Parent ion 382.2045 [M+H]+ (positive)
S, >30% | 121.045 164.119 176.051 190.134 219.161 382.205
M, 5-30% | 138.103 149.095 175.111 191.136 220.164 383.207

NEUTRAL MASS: 381.1965
CANDIDATE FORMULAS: C21H24FN5O (+1.9 ppm), C19H34Cl2FNO (-7.7 ppm), C11H28N9O4P (-7.8 ppm), C12H28ClN9O3 (-8.2 ppm); 50 CHNOPSFCl formulas within 10 ppm
FORMULA: C21H24FN5O
FRAGMENTS: 219.161 C12H19N4+, 190.134 C11H16N3+, 176.051 C10H7FNO+, 164.119 C9H14N3+, 138.103 C7H12N3+
GROUPS: tertiary amine; benzene ring; piperazine; pyrimidine; aryl fluoride
SMILES: CC(C)c1ccnc(N2CCN(Cc3ncc(-c4ccc(F)cc4)o3)CC2)n1
INSTRUMENT: Bruker timsTOF Pro 2
COLLISION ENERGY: stepped 20/40/60 eV
CCS: 204.3
